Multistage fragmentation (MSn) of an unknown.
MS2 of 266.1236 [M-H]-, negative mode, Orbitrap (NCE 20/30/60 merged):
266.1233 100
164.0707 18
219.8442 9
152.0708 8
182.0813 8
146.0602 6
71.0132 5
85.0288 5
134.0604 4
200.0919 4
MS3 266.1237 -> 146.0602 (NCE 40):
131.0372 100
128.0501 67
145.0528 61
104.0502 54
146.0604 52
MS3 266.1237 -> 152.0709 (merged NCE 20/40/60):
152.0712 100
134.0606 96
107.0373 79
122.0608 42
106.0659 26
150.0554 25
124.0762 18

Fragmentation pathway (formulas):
C10H20NO7- -(C2H10O5)-> C8H10NO2-
formula: C10H21NO7
class: Organic oxygen compounds > Organooxygen compounds > Alcohols and polyols
smiles: OCC(CO)NC1CC(O)(CO)C(O)C(O)C1O
name: voglibose
